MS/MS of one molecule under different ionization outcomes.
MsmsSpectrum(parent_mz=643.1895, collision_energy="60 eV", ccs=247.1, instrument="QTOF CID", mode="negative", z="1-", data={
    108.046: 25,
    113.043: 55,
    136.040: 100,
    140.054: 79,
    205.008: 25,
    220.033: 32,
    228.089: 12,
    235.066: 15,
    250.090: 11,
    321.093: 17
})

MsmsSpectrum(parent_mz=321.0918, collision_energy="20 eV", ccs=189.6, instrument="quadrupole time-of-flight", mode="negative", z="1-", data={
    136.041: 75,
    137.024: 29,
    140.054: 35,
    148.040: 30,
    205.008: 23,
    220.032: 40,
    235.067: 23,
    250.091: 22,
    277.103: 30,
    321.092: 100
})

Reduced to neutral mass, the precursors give 322.0984 from 643.1895 as [2M-H]-; 322.0991 from 321.0918 as [M-H]-.
Question: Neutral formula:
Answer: C15H18N2O4S
Question: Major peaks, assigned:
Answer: from the [2M-H]- precursor, 205.008 C9H5N2O2S-, 140.054 C7H10NS-, 136.040 C7H6NO2-, 108.046 C6H6NO-
Question: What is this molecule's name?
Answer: 5-{[(4-tert-butyl-1,3-thiazol-5-yl)formamido]methyl}-2-methylfuran-3-carboxylic acid
Question: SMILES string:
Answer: Cc1oc(CNC(=O)c2scnc2C(C)(C)C)cc1C(=O)O
